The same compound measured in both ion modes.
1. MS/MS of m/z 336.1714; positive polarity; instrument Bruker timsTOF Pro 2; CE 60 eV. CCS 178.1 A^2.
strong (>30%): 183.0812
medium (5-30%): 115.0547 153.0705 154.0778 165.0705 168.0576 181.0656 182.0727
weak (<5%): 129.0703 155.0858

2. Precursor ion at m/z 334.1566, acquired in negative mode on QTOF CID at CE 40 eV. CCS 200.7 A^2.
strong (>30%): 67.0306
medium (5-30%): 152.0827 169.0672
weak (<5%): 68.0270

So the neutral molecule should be 335.1641 from 336.1714 as [M+H]+; 335.1639 from 334.1566 as [M-H]-.
Q: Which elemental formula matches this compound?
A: C20H21N3O2
Q: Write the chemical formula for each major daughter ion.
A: from the [M+H]+ precursor, 183.0812 C13H11O+, 181.0656 C13H9O+, 165.0705 C13H9+, 154.0778 C12H10+, 153.0705 C12H9+
Q: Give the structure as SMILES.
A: O=C(CCCn1ccnc1)NCc1ccc(-c2ccc(O)cc2)cc1
Q: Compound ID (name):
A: N-({4'-hydroxy-[1,1'-biphenyl]-4-yl}methyl)-4-(1H-imidazol-1-yl)butanamide
